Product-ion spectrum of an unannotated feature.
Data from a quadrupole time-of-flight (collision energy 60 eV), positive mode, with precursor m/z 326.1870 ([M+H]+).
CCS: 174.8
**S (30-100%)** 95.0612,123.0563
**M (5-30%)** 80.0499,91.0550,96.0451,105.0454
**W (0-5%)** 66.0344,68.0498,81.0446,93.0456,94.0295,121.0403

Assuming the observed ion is [M+H]+, M is 326.1870 - 1.0073 = 325.1797 Da.
Taking C19H23N3O2 from the 27 candidates at 10 ppm (+2.1 ppm error, RDBE 10).
Working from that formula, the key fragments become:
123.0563 C6H7N2O+, loss of C13H17NO
121.0403 C6H5N2O+, loss of C13H19NO
105.0454 C6H5N2+, loss of C13H19NO2
95.0612 C5H7N2+, loss of C14H17NO2
91.0550 C7H7+, loss of C12H17N3O2; benzyl/tropylium
80.0499 C5H6N+, loss of C14H18N2O2
Substructures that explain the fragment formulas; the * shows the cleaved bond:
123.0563 *Cn1nc(C)ccc1=O
121.0403 *Cn1nc(C)ccc1=O
91.0550 *Cc1ccccc1
80.0499 *NCC1(*)CCC1
The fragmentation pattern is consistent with Cc1ccc(=O)n(CC(=O)NCC2(Cc3ccccc3)CCC2)n1, formula C19H23N3O2.
